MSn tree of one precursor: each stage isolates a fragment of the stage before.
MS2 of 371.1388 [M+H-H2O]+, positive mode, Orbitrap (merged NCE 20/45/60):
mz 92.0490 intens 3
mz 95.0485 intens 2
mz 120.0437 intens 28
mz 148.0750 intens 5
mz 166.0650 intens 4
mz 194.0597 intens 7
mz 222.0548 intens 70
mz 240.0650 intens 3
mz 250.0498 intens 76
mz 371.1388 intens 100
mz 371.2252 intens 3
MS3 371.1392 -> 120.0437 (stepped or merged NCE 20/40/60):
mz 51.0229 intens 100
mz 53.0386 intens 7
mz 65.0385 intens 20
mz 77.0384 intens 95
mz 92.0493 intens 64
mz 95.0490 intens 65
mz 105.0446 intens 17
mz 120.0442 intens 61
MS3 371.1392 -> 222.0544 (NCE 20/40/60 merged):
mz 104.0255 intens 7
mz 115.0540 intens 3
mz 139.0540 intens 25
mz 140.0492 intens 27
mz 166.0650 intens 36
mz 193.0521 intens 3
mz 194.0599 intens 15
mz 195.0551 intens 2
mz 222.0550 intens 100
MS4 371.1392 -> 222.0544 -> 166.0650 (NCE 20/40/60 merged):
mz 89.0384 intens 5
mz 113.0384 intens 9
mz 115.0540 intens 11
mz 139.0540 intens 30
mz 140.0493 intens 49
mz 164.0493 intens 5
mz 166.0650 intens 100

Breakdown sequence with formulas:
C23H19N2O3+ -(C16H13NO2)-> C7H6NO+
C23H19N2O3+ -(C9H11NO)-> C14H8NO2+ -(C2O2)-> C12H8N+
formula: C23H20N2O4
smiles: CCN(C(=O)c1cccc(NC(=O)c2ccccc2C(=O)O)c1)c1ccccc1
name: 2-({3-[(ETHYLANILINO)CARBONYL]ANILINO}CARBONYL)-BENZOIC ACID
